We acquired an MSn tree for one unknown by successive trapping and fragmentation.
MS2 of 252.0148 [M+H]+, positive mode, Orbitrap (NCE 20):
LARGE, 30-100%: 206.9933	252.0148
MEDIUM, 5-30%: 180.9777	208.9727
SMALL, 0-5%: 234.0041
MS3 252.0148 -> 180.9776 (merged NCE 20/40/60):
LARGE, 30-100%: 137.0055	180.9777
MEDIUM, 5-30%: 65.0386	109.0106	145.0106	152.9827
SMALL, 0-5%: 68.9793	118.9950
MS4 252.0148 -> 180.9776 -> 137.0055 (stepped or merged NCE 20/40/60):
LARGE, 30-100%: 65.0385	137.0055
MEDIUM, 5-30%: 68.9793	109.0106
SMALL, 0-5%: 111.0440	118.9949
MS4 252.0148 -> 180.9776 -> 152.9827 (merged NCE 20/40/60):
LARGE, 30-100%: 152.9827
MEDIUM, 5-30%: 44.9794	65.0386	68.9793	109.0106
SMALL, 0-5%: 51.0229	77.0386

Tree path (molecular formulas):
C11H10NO2S2+ -(C3H5NO)-> C8H5OS2+ -(CS)-> C7H5OS+
C11H10NO2S2+ -(C3H5NO)-> C8H5OS2+ -(CO)-> C7H5S2+
formula: C11H9NO2S2
smiles: O=C1NCCSc2c1sc1ccc(O)cc21
name: kb NB 142-70
